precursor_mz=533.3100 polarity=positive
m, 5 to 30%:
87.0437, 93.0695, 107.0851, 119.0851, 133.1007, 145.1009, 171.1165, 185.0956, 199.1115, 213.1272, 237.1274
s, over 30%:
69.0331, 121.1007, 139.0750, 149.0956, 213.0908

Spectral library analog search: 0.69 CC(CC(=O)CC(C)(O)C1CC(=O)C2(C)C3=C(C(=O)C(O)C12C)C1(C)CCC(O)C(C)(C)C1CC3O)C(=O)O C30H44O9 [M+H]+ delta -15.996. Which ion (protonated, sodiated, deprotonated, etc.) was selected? [M+H]+. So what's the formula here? C30H44O8. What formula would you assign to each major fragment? 213.0908 C14H13O2+; 149.0956 C10H13O+; 139.0750 C8H11O2+; 121.1007 C9H13+; 69.0331 C4H5O+. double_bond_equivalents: 9. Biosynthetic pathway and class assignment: Terpenoids > Triterpenoids. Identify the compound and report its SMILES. CC(CC(=O)CC(C)C1CC(=O)C2(C)C3=C(C(=O)C(O)C12C)C1(C)CCC(O)C(C)(C)C1CC3O)C(=O)O. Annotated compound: Ganoderic Acid G. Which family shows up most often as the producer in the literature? Ganodermataceae. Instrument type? Orbitrap ID-X. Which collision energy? NCE 60%.
